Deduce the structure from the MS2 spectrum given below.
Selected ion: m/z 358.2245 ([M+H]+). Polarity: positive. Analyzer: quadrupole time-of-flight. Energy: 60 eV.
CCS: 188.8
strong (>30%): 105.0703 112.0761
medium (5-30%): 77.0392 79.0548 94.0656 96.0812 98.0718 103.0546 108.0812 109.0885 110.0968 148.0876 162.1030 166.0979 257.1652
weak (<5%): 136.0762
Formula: C19H27N5O2. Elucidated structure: Cc1ccccc1CNC(=O)CN1CCCC(O)(Cc2nncn2C)C1. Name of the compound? 2-{3-hydroxy-3-[(4-methyl-4H-1,2,4-triazol-3-yl)methyl]piperidin-1-yl}-N-[(2-methylphenyl)methyl]acetamide.
